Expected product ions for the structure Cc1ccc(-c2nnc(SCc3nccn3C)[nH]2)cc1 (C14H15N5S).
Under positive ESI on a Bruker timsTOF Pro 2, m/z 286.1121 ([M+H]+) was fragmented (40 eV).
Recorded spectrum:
{"peak_mz": [160.0875, 127.0332, 95.0613], "intensity": [0.06, 0.06, 1.00], "ion": ["C9H10N3+", "C5H7N2S+", "C5H7N2+"]}
